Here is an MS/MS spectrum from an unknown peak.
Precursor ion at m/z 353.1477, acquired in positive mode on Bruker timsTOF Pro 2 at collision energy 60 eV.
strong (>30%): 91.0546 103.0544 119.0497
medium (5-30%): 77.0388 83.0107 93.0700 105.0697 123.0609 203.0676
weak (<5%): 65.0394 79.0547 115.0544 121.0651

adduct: [M+H]+
formula: C18H19F3N2O2
smiles: O=C(NCc1ccccc1)NCc1ccc(COCC(F)(F)F)cc1
